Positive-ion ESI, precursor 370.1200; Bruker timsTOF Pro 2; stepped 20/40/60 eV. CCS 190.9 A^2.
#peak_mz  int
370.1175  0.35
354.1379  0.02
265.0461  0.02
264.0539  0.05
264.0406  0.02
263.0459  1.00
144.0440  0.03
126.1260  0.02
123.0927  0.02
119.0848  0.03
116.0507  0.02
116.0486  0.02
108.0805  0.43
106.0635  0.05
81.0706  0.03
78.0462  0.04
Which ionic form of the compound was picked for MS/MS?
[M+Na]+
What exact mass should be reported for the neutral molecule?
347.1304
Molecular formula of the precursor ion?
C17H21N3NaO3S+
Note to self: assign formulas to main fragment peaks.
263.0459 C10H12N2NaO3S+, 108.0805 C7H10N+, 78.0462 C6H6+
Give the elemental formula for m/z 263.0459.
C10H12N2NaO3S+
To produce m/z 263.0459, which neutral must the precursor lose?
C7H9N
Molecular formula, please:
C17H21N3O3S
Ring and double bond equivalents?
9
Substructures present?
amide, aniline nitrogen, sulfonamide, benzene ring
Connectivity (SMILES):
Cc1ccc(CNC(=O)c2cccc(N3CCCS3(=O)=O)c2)n1C
